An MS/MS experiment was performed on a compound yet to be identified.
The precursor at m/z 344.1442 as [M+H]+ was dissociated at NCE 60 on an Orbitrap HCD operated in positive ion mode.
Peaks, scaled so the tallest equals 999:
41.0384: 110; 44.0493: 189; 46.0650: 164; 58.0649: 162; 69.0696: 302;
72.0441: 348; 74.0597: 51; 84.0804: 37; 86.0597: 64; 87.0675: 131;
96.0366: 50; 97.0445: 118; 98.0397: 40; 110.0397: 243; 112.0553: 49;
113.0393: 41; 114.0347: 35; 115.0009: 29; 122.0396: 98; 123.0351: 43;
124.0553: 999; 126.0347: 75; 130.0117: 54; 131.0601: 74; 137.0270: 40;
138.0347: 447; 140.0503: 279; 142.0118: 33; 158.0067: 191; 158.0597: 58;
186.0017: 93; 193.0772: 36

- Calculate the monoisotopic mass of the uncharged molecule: 343.1366
- Deduce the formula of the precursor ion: C15H23FN3O3S+
- Give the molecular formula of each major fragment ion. 158.0067 C6H5FNOS+, 124.0553 C7H7FN+, 110.0397 C6H5FN+, 72.0441 C3H6NO+, 69.0696 C5H9+
- Assignment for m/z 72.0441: C3H6NO+
- Which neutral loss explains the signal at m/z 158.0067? C9H18N2O2
- Best-fit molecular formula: C15H22FN3O3S
- How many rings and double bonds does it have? 6
- Functional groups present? amide, aniline nitrogen, sulfonamide, benzene ring, aryl fluoride
- Compound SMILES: CC1CC(NS(=O)(=O)c2cc(F)ccc2NCC(=O)N(C)C)C1
